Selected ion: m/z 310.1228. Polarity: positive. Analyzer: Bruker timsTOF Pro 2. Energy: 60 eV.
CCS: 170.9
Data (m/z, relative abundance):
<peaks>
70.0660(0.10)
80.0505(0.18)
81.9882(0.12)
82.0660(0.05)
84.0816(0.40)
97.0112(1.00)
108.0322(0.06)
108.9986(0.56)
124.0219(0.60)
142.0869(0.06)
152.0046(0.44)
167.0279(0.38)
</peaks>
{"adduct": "[M+H]+", "neutral_mass": "309.1147", "diagnostic_ions": "84.0816 = tetrahydropyridinium (piperidine type)", "formula": "C14H19N3O3S", "groups": "ester, methoxy, urea, thioether, pyridine, piperidine", "name": "methyl 1-{[5-(methylsulfanyl)pyridin-2-yl]carbamoyl}piperidine-3-carboxylate", "smiles": "COC(=O)C1CCCN(C(=O)Nc2ccc(SC)cn2)C1"}
